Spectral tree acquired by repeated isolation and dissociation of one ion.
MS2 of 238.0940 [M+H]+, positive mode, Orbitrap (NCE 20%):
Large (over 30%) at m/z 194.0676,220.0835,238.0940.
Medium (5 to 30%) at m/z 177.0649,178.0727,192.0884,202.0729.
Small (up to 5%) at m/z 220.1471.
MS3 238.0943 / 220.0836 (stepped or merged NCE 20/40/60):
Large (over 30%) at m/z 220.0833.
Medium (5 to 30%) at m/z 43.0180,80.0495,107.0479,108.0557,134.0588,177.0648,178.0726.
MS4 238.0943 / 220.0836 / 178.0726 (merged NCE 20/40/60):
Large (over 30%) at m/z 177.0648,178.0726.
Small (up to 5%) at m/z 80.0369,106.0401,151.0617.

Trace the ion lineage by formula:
C9H12N5O3+, minus H2O gives C9H10N5O2+, minus C2H2O gives C7H8N5O+
Formula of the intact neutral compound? C9H11N5O3
Translate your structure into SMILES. CC(O)C(O)c1cnc2[nH]c(N)nc(=O)c2n1
